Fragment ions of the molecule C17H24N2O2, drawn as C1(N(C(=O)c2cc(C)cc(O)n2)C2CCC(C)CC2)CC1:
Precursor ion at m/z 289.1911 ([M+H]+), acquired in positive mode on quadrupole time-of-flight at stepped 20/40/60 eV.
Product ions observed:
**large, >30%** 193.098 [C10H13N2O2+], 136.040 [C7H6NO2+], 108.045 [C6H6NO+]
**medium, 5-30%** 289.192 [C17H25N2O2+], 176.071 [C10H10NO2+], 175.087 [C10H11N2O+], 80.049 [C5H6N+]
**small, <5%** 97.101 [C7H13+]
